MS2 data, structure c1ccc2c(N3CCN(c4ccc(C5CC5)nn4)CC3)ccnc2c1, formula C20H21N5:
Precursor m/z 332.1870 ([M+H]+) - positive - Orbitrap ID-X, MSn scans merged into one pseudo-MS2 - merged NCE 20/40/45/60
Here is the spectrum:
332.186 56 C20H22N5+
188.118 100 C11H14N3+
186.103 6 C11H12N3+
171.092 9 C11H11N2+
121.076 4 C7H9N2+
